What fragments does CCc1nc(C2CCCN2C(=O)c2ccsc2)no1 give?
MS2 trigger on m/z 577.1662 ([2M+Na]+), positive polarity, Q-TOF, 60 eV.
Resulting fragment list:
```text
84.0804 (int. 70),
110.9905 (int. 999) C5H3OS+,
112.0755 (int. 96),
129.1035 (int. 320),
140.0258 (int. 229),
142.0265 (int. 21) C7H5NNaO+,
165.0996 (int. 30),
180.0480 (int. 102) C9H10NOS+
```
CCS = 234.4
